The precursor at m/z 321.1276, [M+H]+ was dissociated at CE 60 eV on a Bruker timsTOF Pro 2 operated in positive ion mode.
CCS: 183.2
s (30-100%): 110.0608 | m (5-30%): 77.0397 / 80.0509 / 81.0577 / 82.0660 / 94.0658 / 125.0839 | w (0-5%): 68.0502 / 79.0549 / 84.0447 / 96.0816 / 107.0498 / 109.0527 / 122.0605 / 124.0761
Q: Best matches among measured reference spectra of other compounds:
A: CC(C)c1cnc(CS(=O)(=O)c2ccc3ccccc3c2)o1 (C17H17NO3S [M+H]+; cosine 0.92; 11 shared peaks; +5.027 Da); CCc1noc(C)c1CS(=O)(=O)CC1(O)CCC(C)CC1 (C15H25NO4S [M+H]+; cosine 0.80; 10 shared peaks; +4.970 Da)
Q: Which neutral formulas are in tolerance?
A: C16H20N2O3S (+2.7 ppm), C9H20F3N4O3P (-6.8 ppm), C12H24Cl2F2N2O (-9.5 ppm); 56 CHNOPSFCl formulas within 10 ppm
Q: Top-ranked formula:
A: C16H20N2O3S
Q: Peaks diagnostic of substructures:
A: 77.0397 = phenyl
Q: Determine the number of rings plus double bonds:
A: 8
Q: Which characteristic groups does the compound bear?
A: amide, thioether, benzene ring
Q: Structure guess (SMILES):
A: CSCC(=O)Nc1ccc(OCc2ncc(C(C)C)o2)cc1
